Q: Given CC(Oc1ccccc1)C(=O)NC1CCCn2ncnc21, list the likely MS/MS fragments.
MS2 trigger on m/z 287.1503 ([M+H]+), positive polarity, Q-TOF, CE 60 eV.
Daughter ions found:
m/e:
77.039 122.072 137.082 70.040 91.055 93.070 103.055 161.082 121.065 68.050 120.056 95.061
Intensity:
1000 773 557 179 158 94 82 76 75 70 45 44
ion:
[C6H5+] [C6H8N3+] [C6H9N4+] [C2H4N3+] [C7H7+] [C7H9+] [C8H7+] [C8H9N4+] [C8H9O+] [C4H6N+] [C6H6N3+] [C5H7N2+]
